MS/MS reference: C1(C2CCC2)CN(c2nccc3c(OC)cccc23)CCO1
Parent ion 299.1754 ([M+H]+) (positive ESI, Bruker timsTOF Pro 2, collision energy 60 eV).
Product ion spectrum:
m/z 77.039(14) / 103.054(44) / 117.058(51) / 130.065(36) / 145.053(65) / 155.061(16) / 156.069(23) / 157.076(42) / 158.084(100) / 159.070(33) / 169.076(23) / 184.064(19) / 185.071(45) / 186.079(69) / 199.087(16) / 211.086(14)
